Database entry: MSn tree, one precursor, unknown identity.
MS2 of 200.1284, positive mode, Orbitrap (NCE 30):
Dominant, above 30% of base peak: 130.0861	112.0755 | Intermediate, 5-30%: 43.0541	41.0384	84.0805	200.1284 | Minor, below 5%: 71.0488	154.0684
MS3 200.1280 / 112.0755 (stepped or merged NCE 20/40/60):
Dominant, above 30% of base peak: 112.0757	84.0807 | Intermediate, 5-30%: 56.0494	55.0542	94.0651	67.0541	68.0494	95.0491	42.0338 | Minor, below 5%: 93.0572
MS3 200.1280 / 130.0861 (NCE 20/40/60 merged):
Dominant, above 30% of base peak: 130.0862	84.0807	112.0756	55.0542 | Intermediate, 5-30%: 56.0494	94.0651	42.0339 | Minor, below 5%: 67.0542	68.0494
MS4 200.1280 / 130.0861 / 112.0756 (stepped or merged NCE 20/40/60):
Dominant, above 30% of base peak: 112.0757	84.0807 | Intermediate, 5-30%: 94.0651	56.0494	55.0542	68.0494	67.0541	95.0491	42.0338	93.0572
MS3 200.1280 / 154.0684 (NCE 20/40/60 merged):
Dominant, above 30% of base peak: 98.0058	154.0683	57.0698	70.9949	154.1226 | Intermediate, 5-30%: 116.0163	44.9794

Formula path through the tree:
C10H18NO3+, minus C4H8O2 gives C6H10NO+
C10H18NO3+, minus C4H6O gives C6H12NO2+, minus H2O gives C6H10NO+
Adduct	[M+H]+
Formula	C10H17NO3
Smiles	CC(C)C(=O)N1CCC(C(=O)O)CC1
